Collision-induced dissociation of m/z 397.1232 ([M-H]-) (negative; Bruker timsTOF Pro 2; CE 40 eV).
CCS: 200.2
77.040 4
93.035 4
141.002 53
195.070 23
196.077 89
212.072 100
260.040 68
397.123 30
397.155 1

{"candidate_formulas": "C21H22N2O4S (+1.1 ppm), C15H28Cl2N4O2S (-1.3 ppm), C14H24F5O5P (+5.8 ppm), C12H19N10O4P (-5.9 ppm); 163 CHNOPSFCl formulas within 10 ppm", "formula": "C21H22N2O4S", "rdbe": "12", "smiles": "O=C(Nc1ccccc1)c1ccc(S(=O)(=O)N2CC3CC4CC3C2C4O)cc1"}
